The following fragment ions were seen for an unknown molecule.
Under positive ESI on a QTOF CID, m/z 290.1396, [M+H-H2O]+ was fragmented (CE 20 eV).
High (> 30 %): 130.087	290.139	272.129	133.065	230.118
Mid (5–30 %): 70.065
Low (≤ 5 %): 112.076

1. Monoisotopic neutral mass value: 307.1420
2. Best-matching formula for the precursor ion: C16H20NO4+
3. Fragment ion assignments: 272.129 C16H18NO3+; 230.118 C14H16NO2+; 133.065 C9H9O+; 130.087 C6H12NO2+; 70.065 C4H8N+
4. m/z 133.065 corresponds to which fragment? C9H9O+
5. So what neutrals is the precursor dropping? H2O (water) to 272.129
6. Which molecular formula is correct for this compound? C16H21NO5
7. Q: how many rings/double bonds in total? 7
8. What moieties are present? carboxylic acid, amide, methoxy, benzene ring, piperidine
9. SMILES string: COc1ccccc1OCCC(=O)N1CCCC(C(=O)O)C1
